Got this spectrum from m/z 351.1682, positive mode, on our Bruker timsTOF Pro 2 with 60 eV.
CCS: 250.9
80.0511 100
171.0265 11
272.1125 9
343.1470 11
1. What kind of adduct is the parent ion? [M+Na]+
2. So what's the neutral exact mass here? 328.1787
3. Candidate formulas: C19H24N2O3 (+0.9 ppm), C12H30ClN4O2P (-1.6 ppm), C14H30FO5P (-7.6 ppm); 37 CHNOPSFCl formulas within 10 ppm
4. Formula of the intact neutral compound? C19H24N2O3
5. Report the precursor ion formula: C19H24N2NaO3+
6. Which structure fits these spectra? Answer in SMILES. c12ccccc1cc(CCC(=O)N1CCC(N(C)C(C)=O)CC1)o2
